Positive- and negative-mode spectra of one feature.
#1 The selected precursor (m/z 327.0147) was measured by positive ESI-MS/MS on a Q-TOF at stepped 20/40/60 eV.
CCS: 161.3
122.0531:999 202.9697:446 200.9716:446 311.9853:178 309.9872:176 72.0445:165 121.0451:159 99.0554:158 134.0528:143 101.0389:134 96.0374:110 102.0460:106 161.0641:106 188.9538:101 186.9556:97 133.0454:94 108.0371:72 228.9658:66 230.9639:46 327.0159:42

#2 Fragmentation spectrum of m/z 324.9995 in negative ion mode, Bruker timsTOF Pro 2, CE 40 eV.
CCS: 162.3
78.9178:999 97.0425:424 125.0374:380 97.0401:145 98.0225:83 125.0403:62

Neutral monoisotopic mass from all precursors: 326.0074 from 327.0147 as [M+H]+, 326.0068 from 324.9995 as [M-H]-.
Formula: C13H12BrFN2O2
Fragments: from the [M+H]+ precursor, 309.9872 C13H10BrFNO2+, 200.9716 C8H7BrF+, 122.0531 C8H7F+, 121.0451 C8H6F+, 72.0445 C3H6NO+
Smiles: Cc1oncc1NC(=O)CCc1cc(F)ccc1Br
